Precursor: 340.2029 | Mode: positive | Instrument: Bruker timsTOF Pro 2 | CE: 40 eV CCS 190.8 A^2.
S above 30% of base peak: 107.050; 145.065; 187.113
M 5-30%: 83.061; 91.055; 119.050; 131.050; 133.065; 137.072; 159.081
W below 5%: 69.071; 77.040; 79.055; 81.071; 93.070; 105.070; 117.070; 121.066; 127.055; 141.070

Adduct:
[M+H]+
Suggest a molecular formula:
C20H25N3O2
Which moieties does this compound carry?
amide, benzene ring, pyrazole
Propose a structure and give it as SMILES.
Cc1cnn(CCC(=O)NC2CC3(CCCC3)Oc3ccccc32)c1
